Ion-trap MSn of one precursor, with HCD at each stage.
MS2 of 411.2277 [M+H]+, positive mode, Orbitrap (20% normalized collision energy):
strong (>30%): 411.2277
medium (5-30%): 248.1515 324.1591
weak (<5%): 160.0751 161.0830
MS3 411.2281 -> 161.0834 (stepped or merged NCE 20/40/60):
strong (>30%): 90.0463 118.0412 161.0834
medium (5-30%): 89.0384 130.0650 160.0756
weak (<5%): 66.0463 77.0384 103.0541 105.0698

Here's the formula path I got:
C24H31N2O4+ -(C14H20NO3)-> C10H11NO+
Q: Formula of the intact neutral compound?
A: C24H30N2O4
Q: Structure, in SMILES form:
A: CC1(C)Cc2cccc(OCc3ccc(C(=O)NCCN4CCOCC4)cc3)c2O1
